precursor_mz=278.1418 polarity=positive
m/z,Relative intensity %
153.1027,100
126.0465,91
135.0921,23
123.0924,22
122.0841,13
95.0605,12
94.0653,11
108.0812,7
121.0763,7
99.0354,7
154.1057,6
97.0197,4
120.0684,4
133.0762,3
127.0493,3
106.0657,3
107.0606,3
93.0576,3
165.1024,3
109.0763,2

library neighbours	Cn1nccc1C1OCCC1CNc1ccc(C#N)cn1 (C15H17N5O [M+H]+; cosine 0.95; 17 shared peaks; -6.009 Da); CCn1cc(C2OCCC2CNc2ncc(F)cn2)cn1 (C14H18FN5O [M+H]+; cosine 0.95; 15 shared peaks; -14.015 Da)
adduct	[M+H]+
formula	C13H16FN5O
smiles	Cn1cc(C2OCCC2CNc2ncc(F)cn2)cn1
instrument	Bruker timsTOF Pro 2
collision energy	40 eV
ccs	160.1
